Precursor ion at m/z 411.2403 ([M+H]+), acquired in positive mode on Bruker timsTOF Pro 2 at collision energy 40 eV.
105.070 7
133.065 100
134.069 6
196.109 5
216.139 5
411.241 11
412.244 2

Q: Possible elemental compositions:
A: C20H37ClF2N2S (-0.9 ppm), C23H30N4O3 (+3.0 ppm), C21H40Cl2O3 (-5.9 ppm); 68 CHNOPSFCl formulas within 10 ppm
Q: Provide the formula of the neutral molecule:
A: C23H30N4O3
Q: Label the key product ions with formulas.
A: 196.109 C9H14N3O2+, 133.065 C9H9O+, 105.070 C8H9+
Q: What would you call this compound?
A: 2-[1-(2-ethylbenzoyl)piperidin-3-yl]-5-(4-hydroxypiperidin-1-yl)-2,3-dihydropyridazin-3-one
Q: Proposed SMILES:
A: CCc1ccccc1C(=O)N1CCCC(n2ncc(N3CCC(O)CC3)cc2=O)C1
